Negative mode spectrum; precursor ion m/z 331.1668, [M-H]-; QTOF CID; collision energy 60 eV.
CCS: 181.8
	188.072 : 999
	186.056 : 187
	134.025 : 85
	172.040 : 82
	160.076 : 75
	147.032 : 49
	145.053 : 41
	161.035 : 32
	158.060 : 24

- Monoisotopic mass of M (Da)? 332.1736
- Which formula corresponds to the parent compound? C18H24N2O4
- Elucidated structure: CC(C)C(NC(=O)CCC1CCCO1)c1ccc2[nH]c(=O)oc2c1
